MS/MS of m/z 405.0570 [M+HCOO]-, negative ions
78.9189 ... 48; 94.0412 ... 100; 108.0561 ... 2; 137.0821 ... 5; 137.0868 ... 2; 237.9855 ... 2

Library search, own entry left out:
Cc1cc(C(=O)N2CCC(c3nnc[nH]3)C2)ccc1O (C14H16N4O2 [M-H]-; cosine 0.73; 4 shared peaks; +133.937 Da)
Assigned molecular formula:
C16H17BrN4O
Give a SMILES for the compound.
O=C(NCCNc1cnccn1)C1CC1c1ccc(Br)cc1
Best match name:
2-(4-bromophenyl)-N-{2-[(pyrazin-2-yl)amino]ethyl}cyclopropane-1-carboxamide
Instrument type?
Bruker timsTOF Pro 2
CE:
60 eV
Collision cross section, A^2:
192.9
